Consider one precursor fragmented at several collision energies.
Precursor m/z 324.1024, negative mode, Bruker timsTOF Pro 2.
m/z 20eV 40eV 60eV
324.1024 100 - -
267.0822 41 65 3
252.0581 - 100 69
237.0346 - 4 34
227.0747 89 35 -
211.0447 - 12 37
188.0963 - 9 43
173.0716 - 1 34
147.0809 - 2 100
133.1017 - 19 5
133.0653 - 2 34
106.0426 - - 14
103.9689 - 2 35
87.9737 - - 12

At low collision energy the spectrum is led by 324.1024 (C14H18N3O4S-); at high energy, 147.0809 (C10H11O-) takes over.
ADDUCT: [M-H]-
FRAGMENTS: 237.0346 C10H9N2O3S-, 227.0747 C11H15O3S-, 211.0447 C10H11O3S-, 147.0809 C10H11O-, 133.1017 C10H13-
FORMULA: C14H19N3O4S
SMILES: COc1cc(C(C)C)c(S(=O)(=O)Nc2nnc(C)o2)cc1C
